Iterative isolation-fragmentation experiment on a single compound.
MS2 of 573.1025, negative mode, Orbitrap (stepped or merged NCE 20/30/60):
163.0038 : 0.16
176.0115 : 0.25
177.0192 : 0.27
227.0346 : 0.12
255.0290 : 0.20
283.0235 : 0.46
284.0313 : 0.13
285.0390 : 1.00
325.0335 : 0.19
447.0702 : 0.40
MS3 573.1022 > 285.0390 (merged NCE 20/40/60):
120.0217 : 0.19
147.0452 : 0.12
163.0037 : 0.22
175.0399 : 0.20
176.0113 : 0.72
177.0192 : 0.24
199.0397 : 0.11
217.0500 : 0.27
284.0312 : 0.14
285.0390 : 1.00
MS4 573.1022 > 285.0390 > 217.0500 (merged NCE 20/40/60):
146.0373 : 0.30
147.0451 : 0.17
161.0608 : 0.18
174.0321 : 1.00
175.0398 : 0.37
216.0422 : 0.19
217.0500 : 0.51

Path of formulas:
C30H21O12- -(C15H12O6)-> C15H9O6- -(C3O2)-> C12H9O4-
Adduct: [M-H]-
Formula: C30H22O12
Class: Phenylpropanoids and polyketides > 2-arylbenzofuran flavonoids
Smiles: O=C1Oc2cc(O)c3c(c2C12c1c(O)cc(O)cc1OC2c1ccc(O)c(O)c1)OC(c1ccc(O)c(O)c1)C(O)C3
Main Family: Pinaceae
